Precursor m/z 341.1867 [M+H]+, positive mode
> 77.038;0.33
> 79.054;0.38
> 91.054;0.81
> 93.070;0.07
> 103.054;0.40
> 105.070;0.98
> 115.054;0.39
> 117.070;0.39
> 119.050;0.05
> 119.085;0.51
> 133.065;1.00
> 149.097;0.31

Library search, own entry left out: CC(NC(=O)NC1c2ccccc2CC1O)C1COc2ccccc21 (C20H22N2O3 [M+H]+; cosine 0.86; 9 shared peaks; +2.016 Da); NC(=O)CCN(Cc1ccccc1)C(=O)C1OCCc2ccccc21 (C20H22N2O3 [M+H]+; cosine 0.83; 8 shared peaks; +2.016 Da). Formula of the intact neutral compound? C20H24N2O3. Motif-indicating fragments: 91.054 = benzyl/tropylium, 77.038 = phenyl. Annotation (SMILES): COc1ccc(C)cc1CCNC(=O)NC1c2ccccc2CC1O. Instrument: Bruker timsTOF Pro 2. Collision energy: 60 eV. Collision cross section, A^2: 176.8.
